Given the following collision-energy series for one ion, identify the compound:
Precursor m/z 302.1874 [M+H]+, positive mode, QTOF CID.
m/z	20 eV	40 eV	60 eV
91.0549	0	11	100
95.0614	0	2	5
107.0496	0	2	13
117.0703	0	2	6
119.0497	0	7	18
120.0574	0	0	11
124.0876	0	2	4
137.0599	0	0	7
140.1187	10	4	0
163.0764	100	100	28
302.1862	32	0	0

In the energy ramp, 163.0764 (C10H11O2+) starts as the base peak and 91.0549 (C7H7+) ends as it.
Q: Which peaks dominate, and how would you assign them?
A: 163.0764 C10H11O2+, 140.1187 C7H14N3+, 120.0574 C6H6N3+, 119.0497 C8H7O+, 107.0496 C7H7O+, 91.0549 C7H7+
Q: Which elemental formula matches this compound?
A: C17H23N3O2
Q: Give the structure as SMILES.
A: CCn1nc(C)c(NC(C)c2ccc3c(c2)OCCO3)c1C
Q: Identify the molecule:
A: N-[1-(2,3-dihydro-1,4-benzodioxin-6-yl)ethyl]-1-ethyl-3,5-dimethyl-1H-pyrazol-4-amine
